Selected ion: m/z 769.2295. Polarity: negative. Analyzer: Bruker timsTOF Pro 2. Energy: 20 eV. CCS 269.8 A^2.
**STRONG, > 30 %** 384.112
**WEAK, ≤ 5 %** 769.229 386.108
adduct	[2M-H]-
formula	C20H20ClN3O3
